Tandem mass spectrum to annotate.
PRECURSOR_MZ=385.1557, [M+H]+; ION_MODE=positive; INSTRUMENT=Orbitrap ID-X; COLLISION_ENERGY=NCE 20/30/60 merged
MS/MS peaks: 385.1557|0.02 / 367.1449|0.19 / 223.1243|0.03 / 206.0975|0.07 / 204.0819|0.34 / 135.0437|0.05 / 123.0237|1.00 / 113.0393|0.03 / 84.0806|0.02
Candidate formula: C21H21FN2O4. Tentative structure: O=C(Cc1cccc(C(=O)O)c1)NC1CCN(C(=O)c2ccccc2F)CC1.
